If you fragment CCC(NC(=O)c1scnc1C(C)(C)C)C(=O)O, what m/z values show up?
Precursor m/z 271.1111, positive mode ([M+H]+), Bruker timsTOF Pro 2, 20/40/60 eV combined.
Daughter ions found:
**high (above 30% of base peak)** 271.112 [C12H19N2O3S+], 225.106 [C11H17N2OS+]
**mid (5-30%)** 142.069 [C7H12NS+], 127.046 [C6H9NS+], 126.038 [C6H8NS+], 112.022, 86.007 [C3H4NS+]
**low (below 5%)** 98.007
Ion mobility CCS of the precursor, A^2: 163.3
